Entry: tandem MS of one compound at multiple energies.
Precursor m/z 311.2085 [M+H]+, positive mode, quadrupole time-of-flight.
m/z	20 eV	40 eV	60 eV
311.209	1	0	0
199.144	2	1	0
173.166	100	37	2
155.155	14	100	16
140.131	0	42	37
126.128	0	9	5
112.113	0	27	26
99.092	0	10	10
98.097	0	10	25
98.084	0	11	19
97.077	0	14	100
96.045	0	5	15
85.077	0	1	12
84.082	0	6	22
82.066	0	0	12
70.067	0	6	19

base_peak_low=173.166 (C9H21N2O+); base_peak_high=97.077 (C5H9N2+)
Q: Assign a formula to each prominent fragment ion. 173.166 C9H21N2O+; 155.155 C9H19N2+; 140.131 C8H16N2+; 112.113 C7H14N+; 99.092 C5H11N2+; 98.097 C6H12N+; 98.084 C5H10N2+; 97.077 C5H9N2+. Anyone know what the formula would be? C15H26N4O3. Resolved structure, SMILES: Cc1cc(CNC(=O)N2CCN(CC(C)(C)O)CC2C)on1.
